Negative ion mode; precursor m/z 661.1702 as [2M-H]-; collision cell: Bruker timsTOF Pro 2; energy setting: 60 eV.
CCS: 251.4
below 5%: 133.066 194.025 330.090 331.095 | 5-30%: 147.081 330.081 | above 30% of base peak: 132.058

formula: C17H17NO4S
fragments: 330.081 C17H16NO4S-, 147.081 C10H11O-, 132.058 C9H8O-
groups: carboxylic acid; lactam; methoxy; benzene ring; thiophene
name: 2-(4-methoxyphenyl)-5-oxo-1-[(thiophen-3-yl)methyl]pyrrolidine-3-carboxylic acid
smiles: COc1ccc(C2C(C(=O)O)CC(=O)N2Cc2ccsc2)cc1
